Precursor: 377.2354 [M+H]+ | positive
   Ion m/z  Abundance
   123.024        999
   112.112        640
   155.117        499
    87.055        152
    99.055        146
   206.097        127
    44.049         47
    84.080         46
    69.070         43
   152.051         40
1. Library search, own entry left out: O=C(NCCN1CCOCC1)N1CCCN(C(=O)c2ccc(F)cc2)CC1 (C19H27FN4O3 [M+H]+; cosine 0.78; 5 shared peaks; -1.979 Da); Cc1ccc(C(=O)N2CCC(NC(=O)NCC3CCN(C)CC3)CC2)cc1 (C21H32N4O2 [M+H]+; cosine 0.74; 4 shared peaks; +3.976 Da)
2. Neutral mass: 376.2275
3. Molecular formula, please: C20H29FN4O2
4. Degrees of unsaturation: 8
5. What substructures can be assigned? amide; tertiary amine; urea; benzene ring; piperidine; aryl fluoride
6. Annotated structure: O=C(NCCN1CCCCC1)NC1CCN(C(=O)c2ccccc2F)CC1
7. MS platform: Orbitrap ID-X
8. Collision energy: NCE 60%
